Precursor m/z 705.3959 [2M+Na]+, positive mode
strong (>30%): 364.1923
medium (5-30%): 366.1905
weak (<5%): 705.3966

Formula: C18H31NO3S
Fragments: 364.1923 C18H31NNaO3S+
Instrument: Bruker timsTOF Pro 2
Collision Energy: 20/40/60 eV combined
Ccs: 278.5
